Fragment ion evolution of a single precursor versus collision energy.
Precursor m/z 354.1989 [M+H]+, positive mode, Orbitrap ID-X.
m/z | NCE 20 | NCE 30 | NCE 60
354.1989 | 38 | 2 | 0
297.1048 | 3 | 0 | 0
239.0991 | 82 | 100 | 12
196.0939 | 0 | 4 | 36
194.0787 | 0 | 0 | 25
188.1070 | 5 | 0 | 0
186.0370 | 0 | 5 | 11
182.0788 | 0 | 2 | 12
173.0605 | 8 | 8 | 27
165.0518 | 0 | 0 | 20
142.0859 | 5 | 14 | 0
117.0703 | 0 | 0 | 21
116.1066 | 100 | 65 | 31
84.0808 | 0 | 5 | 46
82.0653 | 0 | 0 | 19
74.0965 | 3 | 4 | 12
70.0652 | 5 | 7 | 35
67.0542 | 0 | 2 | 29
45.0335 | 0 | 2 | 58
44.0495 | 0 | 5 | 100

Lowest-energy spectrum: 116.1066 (C6H14NO+) on top. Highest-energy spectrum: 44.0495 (C2H6N+) on top.
Q: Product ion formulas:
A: 239.0991 C12H13F2N2O+, 196.0939 C11H12F2N+, 194.0787 C11H10F2N+, 182.0788 C10H10F2N+, 165.0518 C10H7F2+, 142.0859 C7H12NO2+, 116.1066 C6H14NO+, 84.0808 C5H10N+
Q: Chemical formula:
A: C18H25F2N3O2
Q: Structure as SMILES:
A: COCC1CCN(C(=O)NC2CCN(C)C2c2ccc(F)c(F)c2)C1
